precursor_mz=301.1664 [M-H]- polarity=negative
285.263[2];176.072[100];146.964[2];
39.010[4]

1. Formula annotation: C16H22N4O2
2. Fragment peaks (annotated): 176.072 C10H10NO2-, 39.010 C2HN-
3. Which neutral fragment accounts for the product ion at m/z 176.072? C6H11N3
4. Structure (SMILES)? CCc1cc(NC(=O)NC(CO)Cc2ccccc2)n(C)n1
5. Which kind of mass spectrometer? Bruker timsTOF Pro 2
6. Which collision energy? 20 eV
7. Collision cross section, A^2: 203.4
